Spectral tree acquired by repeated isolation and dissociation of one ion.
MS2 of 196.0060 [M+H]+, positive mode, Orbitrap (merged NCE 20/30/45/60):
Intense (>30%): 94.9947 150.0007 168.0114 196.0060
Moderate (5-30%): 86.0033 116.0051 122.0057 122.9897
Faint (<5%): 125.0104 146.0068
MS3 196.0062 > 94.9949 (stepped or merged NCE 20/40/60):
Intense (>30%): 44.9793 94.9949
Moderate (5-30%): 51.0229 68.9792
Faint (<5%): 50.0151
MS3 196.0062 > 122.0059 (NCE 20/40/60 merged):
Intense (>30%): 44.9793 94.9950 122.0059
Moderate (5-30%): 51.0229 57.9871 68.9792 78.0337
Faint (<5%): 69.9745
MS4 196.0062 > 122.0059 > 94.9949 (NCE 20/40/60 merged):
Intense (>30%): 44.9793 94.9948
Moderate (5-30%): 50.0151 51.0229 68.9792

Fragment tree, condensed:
C8H6NO3S+ -(C2H2O3)-> C6H4NS+ -(CHN)-> C5H3S+
Give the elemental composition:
C8H5NO3S
Enter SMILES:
O=C(O)c1cc2ccsc2c(=O)[nH]1
